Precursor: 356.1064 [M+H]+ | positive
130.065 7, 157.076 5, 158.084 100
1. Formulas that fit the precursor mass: C18H17N3O3S (+0.2 ppm), C10H18F5N3O3S (+0.6 ppm), C11H14FN9O2S (+4.5 ppm); 48 CHNOPSFCl formulas within 5 ppm
2. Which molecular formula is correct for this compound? C18H17N3O3S
3. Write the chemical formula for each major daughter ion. 158.084 C10H10N2+; 157.076 C10H9N2+; 130.065 C9H8N+
4. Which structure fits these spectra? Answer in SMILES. CNC(=O)c1ccc(S(=O)(=O)N(C)c2cccc3cccnc23)cc1
5. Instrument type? Orbitrap ID-X
6. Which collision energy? NCE 30
